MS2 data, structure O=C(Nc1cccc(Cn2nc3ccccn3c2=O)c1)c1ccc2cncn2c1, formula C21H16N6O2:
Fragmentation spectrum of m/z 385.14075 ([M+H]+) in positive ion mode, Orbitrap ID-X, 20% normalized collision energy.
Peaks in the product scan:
# dominant [over 30%]
250.09758 [C15H12N3O+], 385.14056 [C21H17N6O2+]
# intermediate [5 to 30%]
248.08184 [C15H10N3O+]
# minor [up to 5%]
145.03963 [C8H5N2O+], 367.12970 [C21H15N6O+]
